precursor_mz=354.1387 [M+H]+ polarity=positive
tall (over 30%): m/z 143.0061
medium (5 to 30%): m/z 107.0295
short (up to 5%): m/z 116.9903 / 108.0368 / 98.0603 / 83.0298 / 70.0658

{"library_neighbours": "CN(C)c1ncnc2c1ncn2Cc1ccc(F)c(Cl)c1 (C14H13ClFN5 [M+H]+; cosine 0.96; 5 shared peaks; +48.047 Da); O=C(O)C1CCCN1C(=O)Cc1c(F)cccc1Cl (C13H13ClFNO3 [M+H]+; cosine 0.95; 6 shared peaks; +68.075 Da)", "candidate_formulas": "C17H21ClFN3O2 (+2.2 ppm), C15H17F6N3 (-3.5 ppm), C22H21ClFN (-9.2 ppm), C16H29Cl2NOS (-9.3 ppm); 68 CHNOPSFCl formulas within 10 ppm", "formula": "C17H21ClFN3O2", "fragments": "143.0061 C7H5ClF+; 107.0295 C7H4F+; 98.0603 C5H8NO+", "rdbe": "8", "groups": "amide; lactam; tertiary amine; benzene ring; pyrrolidine; aryl fluoride; aryl chloride", "smiles": "O=C1CCCC(C(=O)NC2CCN(Cc3cc(F)ccc3Cl)C2)N1", "name": "(2R)-N-[(3S)-1-[(2-chloro-5-fluorophenyl)methyl]pyrrolidin-3-yl]-6-oxopiperidine-2-carboxamide", "instrument": "Bruker timsTOF Pro 2", "collision_energy": "60 eV", "ccs": "185.1"}
